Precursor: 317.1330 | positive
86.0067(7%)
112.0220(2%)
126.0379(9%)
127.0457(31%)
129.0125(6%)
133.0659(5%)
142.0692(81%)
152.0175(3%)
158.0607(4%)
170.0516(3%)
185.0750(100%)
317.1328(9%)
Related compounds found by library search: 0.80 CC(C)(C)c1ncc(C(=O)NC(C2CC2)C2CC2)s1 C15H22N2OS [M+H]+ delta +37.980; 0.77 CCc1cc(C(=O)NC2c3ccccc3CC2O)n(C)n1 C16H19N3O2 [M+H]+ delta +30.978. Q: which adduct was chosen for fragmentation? [M+H]+. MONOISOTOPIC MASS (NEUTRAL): 316.1245. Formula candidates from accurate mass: C14H21FN2O3S (+0.1 ppm), C12H23F2O5P (+1.9 ppm), C11H19F3N2O5 (+3.5 ppm), C17H20N2O2S (+3.7 ppm), C10H23ClFN4O2P (+8.2 ppm); 53 CHNOPSFCl formulas within 10 ppm. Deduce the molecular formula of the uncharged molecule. C17H20N2O2S. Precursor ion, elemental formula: C17H21N2O2S+. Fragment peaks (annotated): 185.0750 C8H13N2OS+, 158.0607 C10H8NO+, 142.0692 C7H12NS+, 133.0659 C9H9O+, 129.0125 C4H5N2OS+, 127.0457 C6H9NS+, 126.0379 C6H8NS+, 86.0067 C3H4NS+. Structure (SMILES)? CC(C)(C)c1ncsc1C(=O)NC1c2ccccc2CC1O. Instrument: Bruker timsTOF Pro 2. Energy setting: 40 eV.
